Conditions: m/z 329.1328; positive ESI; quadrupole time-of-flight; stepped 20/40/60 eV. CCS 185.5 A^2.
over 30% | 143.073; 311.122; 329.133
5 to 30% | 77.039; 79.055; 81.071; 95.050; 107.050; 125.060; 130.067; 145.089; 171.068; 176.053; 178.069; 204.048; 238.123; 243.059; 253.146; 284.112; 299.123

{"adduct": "[M+H]+", "fragments": "311.122 C18H19N2OS+; 299.123 C17H19N2OS+; 243.059 C13H11N2OS+; 125.060 C7H9O2+; 107.050 C7H7O+; 95.050 C6H7O+; 79.055 C6H7+; 77.039 C6H5+", "diagnostic_ions": "77.039 = phenyl", "formula": "C18H20N2O2S", "rdbe": "10", "groups": "amide; benzene ring; thiazole", "smiles": "c1cc2sc(NC(=O)C3CC34CCOC4)nc2c2c1CCCC2"}
